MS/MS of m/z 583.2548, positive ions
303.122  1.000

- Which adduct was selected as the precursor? [2M+Na]+
- Suggest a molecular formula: C16H16N4O
- Assign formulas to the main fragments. 303.122 C16H16N4NaO+
- Determine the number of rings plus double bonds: 11
- Instrument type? Bruker timsTOF Pro 2
- CE: 20/40/60 eV combined
- Collision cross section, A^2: 252.0
